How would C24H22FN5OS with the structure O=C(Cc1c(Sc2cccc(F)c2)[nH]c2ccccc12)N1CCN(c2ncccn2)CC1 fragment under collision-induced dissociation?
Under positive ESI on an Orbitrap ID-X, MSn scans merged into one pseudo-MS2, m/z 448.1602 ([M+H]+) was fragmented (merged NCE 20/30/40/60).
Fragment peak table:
strong (>30%): 122.0711 165.1134 222.0713 256.0589
medium (5-30%): 44.0495 80.0493 95.0602 96.0555 97.0395 122.0361 139.0011 174.0463 221.0636 223.0792 236.0528 239.0325 241.0356 254.0433 448.1591
